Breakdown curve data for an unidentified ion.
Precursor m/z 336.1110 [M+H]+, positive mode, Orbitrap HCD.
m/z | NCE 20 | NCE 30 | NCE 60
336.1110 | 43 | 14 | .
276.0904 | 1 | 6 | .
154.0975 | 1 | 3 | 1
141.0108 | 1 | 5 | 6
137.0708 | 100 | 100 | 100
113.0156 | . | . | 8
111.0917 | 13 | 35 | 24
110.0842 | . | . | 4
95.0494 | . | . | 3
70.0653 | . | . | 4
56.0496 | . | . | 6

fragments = 137.0708 C7H9N2O+, 111.0917 C6H11N2+
formula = C16H18ClN3O3
smiles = Cc1nn(C)c(C)c1C(=O)NC(CC(=O)O)c1cccc(Cl)c1
